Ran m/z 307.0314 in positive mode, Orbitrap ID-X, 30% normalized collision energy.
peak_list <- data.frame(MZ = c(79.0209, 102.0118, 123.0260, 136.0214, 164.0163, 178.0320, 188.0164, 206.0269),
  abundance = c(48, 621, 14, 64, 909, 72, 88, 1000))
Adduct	[M+H]+
Formula	C12H10N4O2S2
Fragments	206.0269 C10H8NO2S+, 164.0163 C8H6NOS+, 102.0118 C2H4N3S+
Groups	amide, lactam, thioether, benzene ring
Smiles	O=C(CC1Sc2ccccc2NC1=O)Nc1nncs1
